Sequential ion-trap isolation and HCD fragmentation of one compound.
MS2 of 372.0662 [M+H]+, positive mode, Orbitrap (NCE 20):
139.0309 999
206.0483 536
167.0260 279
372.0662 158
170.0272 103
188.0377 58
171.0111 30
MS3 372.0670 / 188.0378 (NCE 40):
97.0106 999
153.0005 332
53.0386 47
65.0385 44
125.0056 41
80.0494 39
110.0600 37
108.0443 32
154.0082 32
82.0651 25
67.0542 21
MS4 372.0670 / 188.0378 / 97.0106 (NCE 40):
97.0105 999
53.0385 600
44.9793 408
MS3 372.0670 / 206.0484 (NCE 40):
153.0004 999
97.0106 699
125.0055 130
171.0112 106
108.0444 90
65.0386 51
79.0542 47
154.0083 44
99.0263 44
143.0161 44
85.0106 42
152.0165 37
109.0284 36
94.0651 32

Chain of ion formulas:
C16H19ClNO5S+, minus C9H9ClO2 gives C7H10NO3S+, minus C2H5NO3 gives C5H5S+
C16H19ClNO5S+, minus C9H7ClO gives C7H12NO4S+
Formula	C16H18ClNO5S
Smiles	O=C(O)C1CCS(=O)(=O)C12CN(C(=O)CCc1ccccc1Cl)C2
